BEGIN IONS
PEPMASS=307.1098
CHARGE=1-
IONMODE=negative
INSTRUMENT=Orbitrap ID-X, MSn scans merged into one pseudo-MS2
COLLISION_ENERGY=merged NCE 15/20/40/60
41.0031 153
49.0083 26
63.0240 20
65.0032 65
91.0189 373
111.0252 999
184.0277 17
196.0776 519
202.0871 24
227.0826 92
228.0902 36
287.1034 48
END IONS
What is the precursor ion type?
[M-H]-
Formula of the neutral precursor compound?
C15H17FN2O4
To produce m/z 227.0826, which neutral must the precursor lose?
C2H5FO2
Enter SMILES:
CCCN(C(=O)c1c(O)cccc1F)C1CC(=O)N(C)C1=O
